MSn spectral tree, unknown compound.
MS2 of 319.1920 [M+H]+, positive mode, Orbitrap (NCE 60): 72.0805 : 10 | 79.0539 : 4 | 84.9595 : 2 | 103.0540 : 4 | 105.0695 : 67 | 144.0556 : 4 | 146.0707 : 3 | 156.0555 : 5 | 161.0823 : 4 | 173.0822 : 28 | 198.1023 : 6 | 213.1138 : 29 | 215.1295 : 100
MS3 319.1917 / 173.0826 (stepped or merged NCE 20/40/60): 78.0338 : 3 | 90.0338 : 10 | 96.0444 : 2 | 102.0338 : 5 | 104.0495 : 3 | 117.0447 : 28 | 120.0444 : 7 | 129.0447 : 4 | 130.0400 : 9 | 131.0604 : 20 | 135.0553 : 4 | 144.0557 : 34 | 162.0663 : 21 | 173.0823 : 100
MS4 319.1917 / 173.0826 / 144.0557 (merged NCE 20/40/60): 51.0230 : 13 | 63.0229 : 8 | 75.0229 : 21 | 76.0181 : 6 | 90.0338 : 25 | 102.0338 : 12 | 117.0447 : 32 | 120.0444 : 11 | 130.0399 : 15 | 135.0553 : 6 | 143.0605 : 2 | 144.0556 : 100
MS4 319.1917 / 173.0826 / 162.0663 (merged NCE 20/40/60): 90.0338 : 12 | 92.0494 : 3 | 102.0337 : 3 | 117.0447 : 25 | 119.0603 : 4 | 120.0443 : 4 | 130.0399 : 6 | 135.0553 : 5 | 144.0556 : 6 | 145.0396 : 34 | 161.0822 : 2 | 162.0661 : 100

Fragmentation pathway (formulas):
C20H23N4+, minus C11H14 gives C9H9N4+, minus CH3N gives C8H6N3+
formula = C20H22N4
smiles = CC(Nc1nc(N2CCCC2)nc2ccccc12)c1ccccc1
name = importazole
